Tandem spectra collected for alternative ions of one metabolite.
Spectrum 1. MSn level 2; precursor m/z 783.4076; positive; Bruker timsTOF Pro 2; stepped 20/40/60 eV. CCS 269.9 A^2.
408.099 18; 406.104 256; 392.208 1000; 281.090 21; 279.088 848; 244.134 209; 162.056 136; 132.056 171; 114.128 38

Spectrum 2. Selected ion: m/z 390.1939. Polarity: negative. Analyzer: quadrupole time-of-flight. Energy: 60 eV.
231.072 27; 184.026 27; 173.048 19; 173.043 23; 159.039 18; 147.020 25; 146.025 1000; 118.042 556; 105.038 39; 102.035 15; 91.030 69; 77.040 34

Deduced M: 391.2002 from 783.4076 as [2M+H]+, 391.2012 from 390.1939 as [M-H]-.
Provide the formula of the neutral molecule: C22H25N5O2
Exercise: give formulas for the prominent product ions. from the [M-H]- precursor, 146.025 C8H4NO2-, 118.042 C6H4N3-, 77.040 C6H5-
Structure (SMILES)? CN(C(=O)c1ccccc1C(=O)NCc1nnc2ccccn12)C1CCCCC1
